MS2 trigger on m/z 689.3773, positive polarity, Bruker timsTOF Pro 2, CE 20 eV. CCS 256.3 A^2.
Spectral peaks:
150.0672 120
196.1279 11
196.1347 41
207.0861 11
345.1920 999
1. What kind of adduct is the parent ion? [2M+H]+
2. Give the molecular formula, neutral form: C18H24N4O3
3. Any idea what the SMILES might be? O=C(CCC1CCCCC1)NCC(=O)Nc1ccc2[nH]c(=O)[nH]c2c1
